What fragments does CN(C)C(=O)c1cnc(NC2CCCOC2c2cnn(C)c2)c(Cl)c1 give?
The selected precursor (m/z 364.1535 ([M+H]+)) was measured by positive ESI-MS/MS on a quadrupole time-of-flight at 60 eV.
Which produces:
# mz, relative abundance
77.039, 2
79.055, 4
82.065, 5
83.049, 4
83.061, 5
95.061, 100
99.996, 3
109.038, 3
109.077, 24
121.078, 5
123.055, 8
127.007, 12
137.071, 24
155.001, 19
157.017, 8
165.103, 21
